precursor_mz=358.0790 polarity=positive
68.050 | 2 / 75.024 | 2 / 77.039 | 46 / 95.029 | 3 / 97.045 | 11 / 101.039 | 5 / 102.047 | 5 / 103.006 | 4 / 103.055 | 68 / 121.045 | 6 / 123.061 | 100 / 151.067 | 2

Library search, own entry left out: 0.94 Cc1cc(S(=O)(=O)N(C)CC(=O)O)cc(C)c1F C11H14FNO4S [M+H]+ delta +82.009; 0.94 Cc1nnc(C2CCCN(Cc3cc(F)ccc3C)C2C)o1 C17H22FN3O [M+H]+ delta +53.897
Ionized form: [M+H]+
Neutral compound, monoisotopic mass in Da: 357.0714
Which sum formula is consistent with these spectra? C15H17ClFN3O2S
Calculate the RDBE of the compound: 8
Canonical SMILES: Cc1cc(S(=O)(=O)N2CCC(n3cc(Cl)cn3)C2)cc(C)c1F
Instrument: Bruker timsTOF Pro 2
Energy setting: 60 eV
Collision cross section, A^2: 181.4
